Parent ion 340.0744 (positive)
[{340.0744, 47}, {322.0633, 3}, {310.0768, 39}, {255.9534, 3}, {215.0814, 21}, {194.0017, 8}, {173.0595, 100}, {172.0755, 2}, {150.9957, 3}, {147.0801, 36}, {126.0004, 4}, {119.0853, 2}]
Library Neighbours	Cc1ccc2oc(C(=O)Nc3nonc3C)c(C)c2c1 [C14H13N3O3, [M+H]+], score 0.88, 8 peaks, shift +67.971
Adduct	[M+H]+
Formula	C17H13N3O3S
Smiles	Cc1ccc2c(C)c(C(=O)Nc3nonc3-c3cccs3)oc2c1
Instrument	Orbitrap ID-X
Collision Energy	NCE 20
